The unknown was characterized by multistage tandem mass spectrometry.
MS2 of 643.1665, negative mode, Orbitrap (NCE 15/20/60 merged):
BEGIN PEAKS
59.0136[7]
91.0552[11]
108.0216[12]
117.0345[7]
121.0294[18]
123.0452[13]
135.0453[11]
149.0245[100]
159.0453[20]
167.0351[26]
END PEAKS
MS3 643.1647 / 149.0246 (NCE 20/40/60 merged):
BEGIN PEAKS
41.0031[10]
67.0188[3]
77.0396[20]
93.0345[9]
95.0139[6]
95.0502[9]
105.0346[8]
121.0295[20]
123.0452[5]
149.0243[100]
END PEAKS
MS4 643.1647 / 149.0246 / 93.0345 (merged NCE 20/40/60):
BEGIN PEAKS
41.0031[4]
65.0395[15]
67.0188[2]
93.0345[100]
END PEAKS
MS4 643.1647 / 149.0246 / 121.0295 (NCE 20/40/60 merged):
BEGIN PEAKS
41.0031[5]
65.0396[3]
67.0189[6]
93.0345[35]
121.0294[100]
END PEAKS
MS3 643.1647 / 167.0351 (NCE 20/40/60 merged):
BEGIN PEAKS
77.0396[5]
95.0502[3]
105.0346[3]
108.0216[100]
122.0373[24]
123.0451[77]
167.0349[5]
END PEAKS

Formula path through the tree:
C31H31O15-, minus C23H26O12 gives C8H5O3-, minus C2O2 gives C6H5O-
C31H31O15-, minus C23H26O12 gives C8H5O3-, minus CO gives C7H5O2-
C31H31O15-, minus C23H24O11 gives C8H7O4-
Identify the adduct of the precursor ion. [M+HCOO]-. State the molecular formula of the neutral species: C30H30O13. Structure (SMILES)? O=C1C=CC(O)(CC(=O)OCC2OC(OC(=O)CC3(O)C=CC(=O)C=C3)C(OC(=O)Cc3ccccc3)C(O)C2O)C=C1. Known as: Jacaglabroside b. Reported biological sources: Jacaranda glabra.
